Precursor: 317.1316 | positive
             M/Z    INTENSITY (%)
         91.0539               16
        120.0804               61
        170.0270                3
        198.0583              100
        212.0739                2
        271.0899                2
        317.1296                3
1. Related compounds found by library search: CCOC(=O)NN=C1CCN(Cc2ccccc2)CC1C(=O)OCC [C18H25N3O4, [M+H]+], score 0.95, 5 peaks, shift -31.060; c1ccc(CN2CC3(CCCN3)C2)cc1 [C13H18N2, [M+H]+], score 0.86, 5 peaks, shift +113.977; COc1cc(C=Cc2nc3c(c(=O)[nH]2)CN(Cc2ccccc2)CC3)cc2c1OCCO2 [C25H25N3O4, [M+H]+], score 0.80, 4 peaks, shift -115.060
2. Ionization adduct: [M+H]+
3. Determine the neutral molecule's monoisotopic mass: 316.1245
4. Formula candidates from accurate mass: C17H20N2O2S (-0.7 ppm), C25H16 (-2.8 ppm), C10H20N8S2 (-2.9 ppm), C12H23F3N2S2 (-3.6 ppm), C10H17FN8OS (+4.2 ppm); 25 CHNOPSFCl formulas within 5 ppm
5. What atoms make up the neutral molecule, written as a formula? C17H20N2O2S
6. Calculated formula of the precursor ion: C17H21N2O2S+
7. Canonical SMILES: C(C)OC(=O)c1c(N)sc2c1CCN(Cc1ccccc1)C2
8. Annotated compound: Tinoridine
9. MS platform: Orbitrap ID-X
10. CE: 20% (normalized)
